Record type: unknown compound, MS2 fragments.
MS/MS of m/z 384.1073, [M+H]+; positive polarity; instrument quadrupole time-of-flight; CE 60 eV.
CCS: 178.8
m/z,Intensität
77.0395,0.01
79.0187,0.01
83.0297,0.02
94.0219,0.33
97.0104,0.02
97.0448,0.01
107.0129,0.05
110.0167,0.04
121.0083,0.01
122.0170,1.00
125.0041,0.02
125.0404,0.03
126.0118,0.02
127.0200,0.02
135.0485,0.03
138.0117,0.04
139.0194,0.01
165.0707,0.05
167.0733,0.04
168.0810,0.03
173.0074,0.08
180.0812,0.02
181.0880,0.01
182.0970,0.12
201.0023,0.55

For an [M+H]+ ion, the uncharged species has mass 384.1073 - 1.0073 = 383.1000 Da.
Taking C21H18FNO3S from the 136 candidates at 10 ppm (+2.3 ppm error, RDBE 13).
Main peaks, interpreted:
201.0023 C8H6FO3S+, loss of C13H13N
182.0970 C13H12N+, loss of C8H7FO3S
173.0074 C7H6FO2S+, loss of C14H13NO
122.0170 C7H3FO+, loss of C14H16NO2S
94.0219 C6H3F+, loss of C15H16NO3S
Fragment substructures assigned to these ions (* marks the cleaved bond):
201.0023 *C(=O)c1cc(S(C)(=O)=O)ccc1F
182.0970 *N(C)c1ccccc1-c1ccccc1
173.0074 *c1cc(S(C)(=O)=O)ccc1F
122.0170 *C(=O)c1cc(*)ccc1F
Solution: N-{[1,1'-biphenyl]-2-yl}-2-fluoro-5-methanesulfonyl-N-methylbenzamide (C21H18FNO3S), SMILES CN(C(=O)c1cc(S(C)(=O)=O)ccc1F)c1ccccc1-c1ccccc1.
